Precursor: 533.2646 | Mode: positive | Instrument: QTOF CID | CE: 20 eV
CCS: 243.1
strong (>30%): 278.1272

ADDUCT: [2M+Na]+
FORMULA: C15H17N3O
PRECURSOR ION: C30H34N6NaO2+
